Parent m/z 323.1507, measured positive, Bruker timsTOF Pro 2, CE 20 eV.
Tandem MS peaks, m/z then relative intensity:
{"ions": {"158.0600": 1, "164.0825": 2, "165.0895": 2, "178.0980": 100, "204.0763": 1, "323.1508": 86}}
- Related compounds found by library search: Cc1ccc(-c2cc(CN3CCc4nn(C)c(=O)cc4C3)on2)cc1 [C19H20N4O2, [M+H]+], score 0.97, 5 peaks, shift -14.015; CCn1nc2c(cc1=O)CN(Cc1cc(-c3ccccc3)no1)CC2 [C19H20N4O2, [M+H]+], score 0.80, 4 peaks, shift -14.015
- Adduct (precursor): [M+H]+
- Which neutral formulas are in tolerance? C18H18N4O2 (+1.4 ppm), C14H23FO7 (+2.0 ppm), C7H21ClF2N8O2 (-3.0 ppm), C16H17F3N4 (+9.0 ppm); 41 CHNOPSFCl formulas within 10 ppm
- Identify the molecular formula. C18H18N4O2
- Formula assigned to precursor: C18H19N4O2+
- MS2 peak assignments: 178.0980 C9H12N3O+
- Connectivity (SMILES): C1c2cc(=O)n(C)nc2CCN1Cc1cc(-c2ccccc2)no1
